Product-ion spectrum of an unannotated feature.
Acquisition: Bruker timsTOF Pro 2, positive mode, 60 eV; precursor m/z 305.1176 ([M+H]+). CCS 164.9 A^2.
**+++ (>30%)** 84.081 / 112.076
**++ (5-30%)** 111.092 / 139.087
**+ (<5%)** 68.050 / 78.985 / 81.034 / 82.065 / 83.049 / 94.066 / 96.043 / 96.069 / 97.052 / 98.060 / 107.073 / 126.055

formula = C12H20N2O5S
smiles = COC1CS(=O)(=O)CC1NC(=O)C1(C)CCN(C)C1=O
